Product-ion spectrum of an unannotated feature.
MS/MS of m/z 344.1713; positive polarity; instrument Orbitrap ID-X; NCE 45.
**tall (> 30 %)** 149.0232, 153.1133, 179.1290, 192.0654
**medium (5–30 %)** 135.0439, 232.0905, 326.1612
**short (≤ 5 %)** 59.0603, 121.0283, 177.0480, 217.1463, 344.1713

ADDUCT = [M+H]+
FORMULA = C17H21N5O3
SMILES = CCNc1cc(NCCNC(=O)c2ccc3c(c2)OCO3)nc(C)n1
